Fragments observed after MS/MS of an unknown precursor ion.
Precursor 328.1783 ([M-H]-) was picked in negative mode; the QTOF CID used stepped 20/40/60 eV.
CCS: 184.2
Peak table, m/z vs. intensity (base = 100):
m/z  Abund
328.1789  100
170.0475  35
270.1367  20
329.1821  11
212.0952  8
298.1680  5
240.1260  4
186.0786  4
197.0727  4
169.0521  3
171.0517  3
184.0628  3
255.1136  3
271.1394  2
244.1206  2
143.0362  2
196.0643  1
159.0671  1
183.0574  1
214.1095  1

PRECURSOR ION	C17H22N5O2-
FRAGMENTS	270.1367 C14H16N5O-; 212.0952 C11H10N5-; 170.0475 C8H4N5-
FORMULA	C17H23N5O2
RDBE	9
SMILES	OCC1CC(Nc2nc3cccnc3nc2NC2CC(CO)C2)C1
